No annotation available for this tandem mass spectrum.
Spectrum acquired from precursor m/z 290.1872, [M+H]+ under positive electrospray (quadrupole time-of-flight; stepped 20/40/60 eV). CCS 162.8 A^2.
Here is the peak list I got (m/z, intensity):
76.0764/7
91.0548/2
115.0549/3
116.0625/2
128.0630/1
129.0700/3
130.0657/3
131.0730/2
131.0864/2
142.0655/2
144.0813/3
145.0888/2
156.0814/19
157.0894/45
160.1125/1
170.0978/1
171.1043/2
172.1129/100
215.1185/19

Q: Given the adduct [M+H]+, what is the neutral mass? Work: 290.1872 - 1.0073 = 289.1799 Da.
Q: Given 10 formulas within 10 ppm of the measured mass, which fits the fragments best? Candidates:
C16H23N3O2 +3.1 ppm, 100%
C11H24ClN7 +6.1 ppm, 9%
C11H23F4N3O +7.6 ppm, 12%
C9H20FN9O +8.4 ppm, 97%
C11H21F2N7 -9.4 ppm, 72%
Tie-break: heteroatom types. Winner C16H23N3O2 (+3.1 ppm, RDBE 7); runner-up C9H20FN9O needs more element kinds.
Interpretation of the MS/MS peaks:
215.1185 C13H15N2O+, loss of C3H9NO
172.1129 C12H14N+, loss of C4H10N2O2
157.0894 C11H11N+, loss of C5H13N2O2
156.0814 C11H10N+, loss of C5H14N2O2
76.0764 C3H10NO+, loss of C13H14N2O
Which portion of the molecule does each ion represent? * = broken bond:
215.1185 *C(=O)NCCc1cn(C)c2cc(C)ccc12
172.1129 *CCc1cn(C)c2cc(C)ccc12
157.0894 *Cc1cn(C)c2cc(C)ccc12
156.0814 *Cc1cn(C)c2cc(C)ccc12
This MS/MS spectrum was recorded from C(NC(=O)NCCc1cn(C)c2cc(C)ccc12)C(C)O, which has the formula C16H23N3O2.
